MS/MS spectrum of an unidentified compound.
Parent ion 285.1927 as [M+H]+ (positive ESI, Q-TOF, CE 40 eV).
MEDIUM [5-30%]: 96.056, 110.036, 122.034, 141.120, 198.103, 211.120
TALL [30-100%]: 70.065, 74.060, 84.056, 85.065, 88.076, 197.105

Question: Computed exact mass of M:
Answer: 284.1848
Question: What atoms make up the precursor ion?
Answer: C13H25N4O3+
Question: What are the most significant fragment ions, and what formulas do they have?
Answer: 197.105 C8H13N4O2+; 88.076 C4H10NO+; 84.056 C3H6N3+; 74.060 C3H8NO+; 70.065 C4H8N+
Question: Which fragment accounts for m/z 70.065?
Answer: C4H8N+
Question: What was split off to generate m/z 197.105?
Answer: C5H12O
Question: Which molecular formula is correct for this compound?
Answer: C13H24N4O3
Question: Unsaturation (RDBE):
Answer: 4
Question: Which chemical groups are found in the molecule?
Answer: alcohol; methoxy; urea; pyrazole
Question: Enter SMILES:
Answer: OCC(CCOC)NC(=O)Nc1cnn(C(C)(C)C)c1
